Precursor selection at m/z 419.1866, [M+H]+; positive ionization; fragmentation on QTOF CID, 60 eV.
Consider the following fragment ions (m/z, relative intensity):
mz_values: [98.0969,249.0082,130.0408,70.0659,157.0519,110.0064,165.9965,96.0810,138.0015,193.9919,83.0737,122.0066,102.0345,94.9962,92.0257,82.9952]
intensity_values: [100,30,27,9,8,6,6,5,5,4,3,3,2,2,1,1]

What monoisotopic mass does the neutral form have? 418.1787
What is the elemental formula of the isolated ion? C19H27N6O3S+
Annotate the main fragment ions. 249.0082 C9H5N4O3S+; 165.9965 C7H4NO2S+; 157.0519 C8H5N4+; 138.0015 C6H4NOS+; 110.0064 C5H4NS+; 98.0969 C6H12N+; 96.0810 C6H10N+; 70.0659 C4H8N+
Formula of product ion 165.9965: C7H4NO2S+
What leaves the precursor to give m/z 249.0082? C10H22N2
Candidate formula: C19H26N6O3S
Calculate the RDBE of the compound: 10
What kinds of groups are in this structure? amide, tertiary amine, aniline nitrogen, sulfonamide, benzene ring, piperidine
SMILES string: c1cc2c(cc1C(=O)N(CC(C)C)C1CCN(C)CC1)S(=O)(=O)Nc1ncnn1-2
